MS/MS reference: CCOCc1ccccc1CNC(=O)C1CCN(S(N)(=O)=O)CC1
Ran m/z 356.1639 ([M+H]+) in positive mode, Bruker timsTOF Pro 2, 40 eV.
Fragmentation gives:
ions = [
    (82.065, 43, "C5H8N+"),
    (84.081, 45, "C5H10N+"),
    (93.070, 14, "C7H9+"),
    (105.070, 28, "C8H9+"),
    (109.007, 16, "CH5N2O2S+"),
    (112.076, 20, "C6H10NO+"),
    (118.066, 11, "C8H8N+"),
    (120.081, 100, "C8H10N+"),
    (146.027, 10, "C5H8NO2S+"),
    (163.054, 87),
    (165.050, 6),
    (191.049, 9),
    (265.100, 8, "C13H17N2O2S+"),
    (293.096, 9, "C14H17N2O3S+")
]
CCS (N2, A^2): 178.8
